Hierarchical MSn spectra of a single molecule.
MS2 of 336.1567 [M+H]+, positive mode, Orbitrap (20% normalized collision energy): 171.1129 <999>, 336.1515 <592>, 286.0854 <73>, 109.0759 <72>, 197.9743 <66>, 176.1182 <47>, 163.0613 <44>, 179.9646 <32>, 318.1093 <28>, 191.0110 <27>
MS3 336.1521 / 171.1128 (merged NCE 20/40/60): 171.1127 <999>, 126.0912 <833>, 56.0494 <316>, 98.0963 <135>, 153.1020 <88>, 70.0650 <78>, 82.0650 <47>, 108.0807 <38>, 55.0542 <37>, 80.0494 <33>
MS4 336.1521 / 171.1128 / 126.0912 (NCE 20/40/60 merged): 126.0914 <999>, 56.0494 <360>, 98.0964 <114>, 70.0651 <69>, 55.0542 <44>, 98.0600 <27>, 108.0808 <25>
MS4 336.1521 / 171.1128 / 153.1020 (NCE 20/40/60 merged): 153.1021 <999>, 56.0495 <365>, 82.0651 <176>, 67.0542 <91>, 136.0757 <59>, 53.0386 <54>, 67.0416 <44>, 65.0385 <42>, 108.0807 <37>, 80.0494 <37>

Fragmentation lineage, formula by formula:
C16H22N3O5+, minus C8H7NO3 gives C8H15N2O2+, minus CH3NO gives C7H12NO+
C16H22N3O5+, minus C8H7NO3 gives C8H15N2O2+, minus H2O gives C8H13N2O+
Q: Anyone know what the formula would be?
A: C16H21N3O5
Q: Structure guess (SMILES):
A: CC(C(=O)Nc1ccc2c(c1)OCO2)N1CCCC(O)(C(N)=O)C1
